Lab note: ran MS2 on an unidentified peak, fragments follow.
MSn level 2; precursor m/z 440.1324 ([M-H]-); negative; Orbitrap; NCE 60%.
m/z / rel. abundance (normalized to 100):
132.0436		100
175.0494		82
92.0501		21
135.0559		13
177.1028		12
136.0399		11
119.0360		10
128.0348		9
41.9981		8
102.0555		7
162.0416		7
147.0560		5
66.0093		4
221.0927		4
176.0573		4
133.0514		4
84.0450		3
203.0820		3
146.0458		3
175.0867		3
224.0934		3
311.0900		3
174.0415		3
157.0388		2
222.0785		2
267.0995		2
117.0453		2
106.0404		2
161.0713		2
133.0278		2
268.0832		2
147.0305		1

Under [M-H]-, neutral M equals 440.1324 + 1.0073 = 441.1397 Da.
Even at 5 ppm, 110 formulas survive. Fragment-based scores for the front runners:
C19H19N7O6 0.0 ppm, 100%
C17H21F2N7O3S +0.5 ppm, 100%
C18H25FN5O3PS -0.7 ppm, 99%
C15H23F3N5O5P +1.8 ppm, 99%
C12H25ClN9O5P -1.8 ppm, 99%
Tied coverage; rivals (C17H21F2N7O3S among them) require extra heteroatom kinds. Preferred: C19H19N7O6, 0.0 ppm, RDBE 14.
My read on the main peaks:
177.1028 C10H13N2O-, loss of C9H5N5O5
175.0494 C7H5N5O-, loss of C12H13N2O5
135.0559 C7H7N2O-, loss of C12H11N5O5
132.0436 C6H4N4-, loss of C13H14N3O6
128.0348 C5H6NO3-, loss of C14H12N6O3
119.0360 C5H3N4-, loss of C14H15N3O6
92.0501 C6H6N-, loss of C13H12N6O6
Rough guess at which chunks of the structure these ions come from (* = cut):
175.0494 *Cc1cnc2[nH]c(N)nc(=O)c2n1
135.0559 *NC(=O)c1ccc(N*)cc1
92.0501 *Nc1ccc(*)cc1
The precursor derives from 2-((4-((2-Amino-4-Oxo-1H-Pteridin-6-Yl)Methylamino)Benzoyl)Amino)Pentanedioic Acid (C19H19N7O6), SMILES Nc1nc(=O)c2nc(CNc3ccc(C(=O)NC(CCC(=O)O)C(=O)O)cc3)cnc2[nH]1.
Chemical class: Organic acids and derivatives > Carboxylic acids and derivatives > Amino acids, peptides, and analogues
